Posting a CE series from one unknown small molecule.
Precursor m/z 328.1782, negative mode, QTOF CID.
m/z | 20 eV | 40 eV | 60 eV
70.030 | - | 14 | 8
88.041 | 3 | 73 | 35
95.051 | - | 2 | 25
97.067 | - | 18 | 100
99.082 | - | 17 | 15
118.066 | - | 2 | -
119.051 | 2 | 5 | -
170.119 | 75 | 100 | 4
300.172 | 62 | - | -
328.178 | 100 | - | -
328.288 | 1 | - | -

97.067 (C6H9O-) becomes the base peak at high energy, while 328.178 (C17H22N5O2-) holds that role at low energy.
ADDUCT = [M-H]-
FRAGMENTS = 170.119 C9H16NO2-; 99.082 C6H11O-; 97.067 C6H9O-; 95.051 C6H7O-; 88.041 C3H6NO2-; 70.030 C3H4NO-
FORMULA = C17H23N5O2
SMILES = CC(OC1CCCCC1)C(=O)NCc1ccc(-c2nnn[nH]2)cc1
NAME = 2-(cyclohexyloxy)-N-{[4-(1H-1,2,3,4-tetrazol-5-yl)phenyl]methyl}propanamide
